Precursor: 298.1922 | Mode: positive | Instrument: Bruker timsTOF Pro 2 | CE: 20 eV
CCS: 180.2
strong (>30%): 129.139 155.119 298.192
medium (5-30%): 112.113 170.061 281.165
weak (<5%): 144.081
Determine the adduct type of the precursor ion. [M+H]+. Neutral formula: C18H23N3O. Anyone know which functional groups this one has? amide; primary amine; benzene ring; piperidine. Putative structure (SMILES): N1(C(=O)c2ccc(-c3ccccc3)[nH]2)CCC(C)CC1CN.
